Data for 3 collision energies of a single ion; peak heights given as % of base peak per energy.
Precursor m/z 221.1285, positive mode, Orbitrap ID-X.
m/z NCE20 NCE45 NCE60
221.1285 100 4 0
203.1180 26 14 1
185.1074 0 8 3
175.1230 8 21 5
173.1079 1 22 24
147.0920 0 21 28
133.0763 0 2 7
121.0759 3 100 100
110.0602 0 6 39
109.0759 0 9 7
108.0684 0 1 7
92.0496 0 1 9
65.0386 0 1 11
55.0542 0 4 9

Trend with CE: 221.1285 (C12H17N2O2+) dominant early, 121.0759 (C7H9N2+) dominant late.
Adduct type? [M+H]+. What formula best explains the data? C12H16N2O2. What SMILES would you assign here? Cc1ccc(N2CCC(C(=O)O)CC2)nc1.
